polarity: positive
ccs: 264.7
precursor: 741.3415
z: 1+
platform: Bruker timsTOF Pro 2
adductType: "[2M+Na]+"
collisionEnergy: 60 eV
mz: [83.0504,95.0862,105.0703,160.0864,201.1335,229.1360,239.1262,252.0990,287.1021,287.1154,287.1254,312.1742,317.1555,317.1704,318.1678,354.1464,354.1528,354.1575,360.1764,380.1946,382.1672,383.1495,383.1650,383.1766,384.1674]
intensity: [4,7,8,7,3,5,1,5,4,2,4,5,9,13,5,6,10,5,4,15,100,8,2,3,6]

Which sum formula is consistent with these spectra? C18H22FN5O2. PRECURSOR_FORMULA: C36H44F2N10NaO4+. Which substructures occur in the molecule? amide, benzene ring, aryl fluoride. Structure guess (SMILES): CC(C(=O)Nc1cc(-n2nnnc2C2CC2)ccc1F)C1CCOCC1. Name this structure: N-[5-(5-cyclopropyl-1H-1,2,3,4-tetrazol-1-yl)-2-fluorophenyl]-2-(oxan-4-yl)propanamide.
